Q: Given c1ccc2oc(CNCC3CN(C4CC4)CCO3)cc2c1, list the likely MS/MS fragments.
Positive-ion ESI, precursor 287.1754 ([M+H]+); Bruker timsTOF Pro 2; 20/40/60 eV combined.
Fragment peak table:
| m/z | rel. int. | ion |
|---|---|---|
| 77.0392 | 6 | C6H5+ |
| 103.0548 | 6 | C8H7+ |
| 128.1076 | 5 | C7H14NO+ |
| 131.0494 | 100 | C9H7O+ |
CCS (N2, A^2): 163.0
